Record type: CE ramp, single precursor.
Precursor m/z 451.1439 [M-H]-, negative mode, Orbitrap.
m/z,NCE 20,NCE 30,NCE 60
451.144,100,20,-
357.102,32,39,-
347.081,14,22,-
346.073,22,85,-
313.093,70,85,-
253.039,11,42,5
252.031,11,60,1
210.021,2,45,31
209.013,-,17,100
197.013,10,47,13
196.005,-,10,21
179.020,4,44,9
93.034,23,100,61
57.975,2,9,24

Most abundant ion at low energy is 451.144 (C23H23N4O4S-); at high energy it is 209.013 (C7H5N4O2S-).
Fragments: 357.102 C17H17N4O3S-, 347.081 C15H15N4O4S-, 346.073 C15H14N4O4S-, 313.093 C15H13N4O4-, 253.039 C9H9N4O3S-, 209.013 C7H5N4O2S-, 197.013 C6H5N4O2S-, 93.034 C6H5O-
Formula: C23H24N4O4S
Name: 7-(2-hydroxy-3-phenoxypropyl)-3-methyl-8-[(2-phenylethyl)sulfanyl]-3,7-dihydro-1H-purine-2,6-dione
Smiles: [nH]1c(=O)c2c(nc(SCCc3ccccc3)n2CC(O)COc2ccccc2)n(C)c1=O
